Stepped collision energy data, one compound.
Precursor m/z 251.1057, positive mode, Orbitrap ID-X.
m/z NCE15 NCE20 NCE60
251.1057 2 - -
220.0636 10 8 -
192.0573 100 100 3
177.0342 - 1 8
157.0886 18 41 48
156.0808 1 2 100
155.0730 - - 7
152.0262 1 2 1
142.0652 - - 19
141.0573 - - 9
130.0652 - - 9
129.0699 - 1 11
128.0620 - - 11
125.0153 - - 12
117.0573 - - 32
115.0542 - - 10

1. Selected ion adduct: [M+H]+
2. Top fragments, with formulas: 125.0153 C7H6Cl+
3. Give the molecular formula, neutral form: C12H15ClN4
4. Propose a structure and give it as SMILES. CNC(C)c1cn(-c2ccc(Cl)cc2C)nn1
